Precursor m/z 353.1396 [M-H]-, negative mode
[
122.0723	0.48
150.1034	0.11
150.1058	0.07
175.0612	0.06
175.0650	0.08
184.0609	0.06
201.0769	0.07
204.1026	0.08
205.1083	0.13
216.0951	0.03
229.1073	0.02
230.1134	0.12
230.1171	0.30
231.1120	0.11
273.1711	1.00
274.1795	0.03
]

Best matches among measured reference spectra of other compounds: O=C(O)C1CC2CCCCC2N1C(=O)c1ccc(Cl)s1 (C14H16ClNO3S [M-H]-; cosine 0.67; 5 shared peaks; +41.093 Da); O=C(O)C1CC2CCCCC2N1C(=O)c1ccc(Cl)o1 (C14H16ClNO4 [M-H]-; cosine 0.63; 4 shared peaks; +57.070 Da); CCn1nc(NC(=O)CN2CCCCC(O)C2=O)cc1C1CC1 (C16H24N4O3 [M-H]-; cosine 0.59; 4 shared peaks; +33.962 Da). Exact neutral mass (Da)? 354.1459. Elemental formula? C16H23ClN4O3. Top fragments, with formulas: 273.1711 C15H21N4O-; 205.1083 C10H13N4O-; 175.0612 C8H7N4O-; 150.1034 C8H12N3-; 122.0723 C6H8N3-. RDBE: 7. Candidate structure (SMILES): CCN(CC)c1ncc(Cl)c(C(=O)NC2(C(=O)O)CCCCC2)n1. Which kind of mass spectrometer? Bruker timsTOF Pro 2. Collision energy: 40 eV. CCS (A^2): 188.7.
